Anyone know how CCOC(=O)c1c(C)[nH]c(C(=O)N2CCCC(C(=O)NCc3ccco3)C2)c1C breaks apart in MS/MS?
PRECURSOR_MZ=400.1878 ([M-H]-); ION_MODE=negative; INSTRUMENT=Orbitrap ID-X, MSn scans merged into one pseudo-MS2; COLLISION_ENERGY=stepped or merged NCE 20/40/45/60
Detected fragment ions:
Short: [41.003 [C2HO-],45.034 [C2H5O-],92.051 [C6H6N-],96.045 [C5H6NO-],119.061 [C7H7N2-],136.064 [C7H8N2O-],137.048 [C7H7NO2-],138.056 [C7H8NO2-]]
Medium: [43.019 [C2H3O-],94.066 [C6H8N-],181.062 [C8H9N2O3-],207.114 [C11H15N2O2-]]
Tall: [41.998 [CNO-],137.072 [C7H9N2O-],166.087 [C9H12NO2-],209.093 [C10H13N2O3-],400.187 [C21H26N3O5-]]
